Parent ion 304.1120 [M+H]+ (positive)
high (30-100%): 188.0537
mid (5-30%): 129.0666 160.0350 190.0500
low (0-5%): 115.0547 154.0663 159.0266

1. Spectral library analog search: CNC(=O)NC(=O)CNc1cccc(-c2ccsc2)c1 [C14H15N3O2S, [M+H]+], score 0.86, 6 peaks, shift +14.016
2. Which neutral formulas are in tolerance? C15H17N3O2S (+1.9 ppm), C20H14FNO (-4.0 ppm), C10H23FNO4PS (-7.3 ppm), C8H22N3O5PS (+9.7 ppm); 45 CHNOPSFCl formulas within 10 ppm
3. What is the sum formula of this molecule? C15H17N3O2S
4. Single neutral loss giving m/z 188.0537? C4H8N2O2
5. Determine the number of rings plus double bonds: 9
6. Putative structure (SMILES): CCNC(=O)NC(=O)CNc1cccc(-c2ccsc2)c1
7. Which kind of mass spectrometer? Bruker timsTOF Pro 2
8. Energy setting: 40 eV
9. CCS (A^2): 177.2
